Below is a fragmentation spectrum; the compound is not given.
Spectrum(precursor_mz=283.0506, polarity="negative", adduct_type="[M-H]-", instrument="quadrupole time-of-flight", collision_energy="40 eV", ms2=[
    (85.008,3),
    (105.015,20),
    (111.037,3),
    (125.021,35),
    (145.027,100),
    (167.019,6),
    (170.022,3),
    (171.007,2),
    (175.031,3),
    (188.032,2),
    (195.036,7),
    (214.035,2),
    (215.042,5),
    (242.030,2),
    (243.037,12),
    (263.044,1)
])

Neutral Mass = 284.0573
Fragments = 243.037 C13H5F2N2O-, 167.019 C8H3F2NO-, 145.027 C7H4F3-, 125.021 C7H3F2-, 105.015 C7H2F-
Formula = C13H8F4N2O
Rdbe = 9
Groups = amide; benzene ring; pyridine; aryl fluoride
Smiles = O=C(Cc1cc(F)c(F)cc1F)Nc1ccncc1F
Name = N-(3-fluoropyridin-4-yl)-2-(2,4,5-trifluorophenyl)acetamide
